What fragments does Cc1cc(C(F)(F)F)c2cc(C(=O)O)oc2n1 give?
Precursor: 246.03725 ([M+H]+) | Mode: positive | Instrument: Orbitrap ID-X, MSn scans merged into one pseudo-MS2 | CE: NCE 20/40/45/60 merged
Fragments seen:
strong (>30%): 246.03712 [C10H7F3NO3+] 202.04733 [C9H7F3NO+] 174.05255 [C8H7F3N+]
medium (5-30%): 154.04613 [C8H6F2N+] 127.03522 172.03682 [C8H5F3N+] 75.00409
weak (<5%): 134.03991 104.04935 [C7H6N+] 124.05547
